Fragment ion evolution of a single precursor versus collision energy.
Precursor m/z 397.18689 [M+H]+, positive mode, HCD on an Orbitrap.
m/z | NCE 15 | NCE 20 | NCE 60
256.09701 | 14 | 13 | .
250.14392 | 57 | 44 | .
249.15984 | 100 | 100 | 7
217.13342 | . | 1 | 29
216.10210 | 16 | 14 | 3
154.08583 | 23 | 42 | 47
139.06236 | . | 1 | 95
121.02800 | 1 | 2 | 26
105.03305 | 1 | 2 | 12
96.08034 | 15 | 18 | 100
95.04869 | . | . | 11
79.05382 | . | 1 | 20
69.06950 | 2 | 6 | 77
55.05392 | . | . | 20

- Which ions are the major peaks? 250.14392 C14H20NO3+, 216.10210 C13H14NO2+, 154.08583 C8H12NO2+, 121.02800 C7H5O2+, 105.03305 C7H5O+, 96.08034 C6H10N+, 95.04869 C6H7O+, 79.05382 C6H7+
- Molecular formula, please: C21H24N4O4
- Compound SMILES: c1(NC(=O)CCCCCn2nnc3ccccc3c2=O)cc(OC)ccc1OC
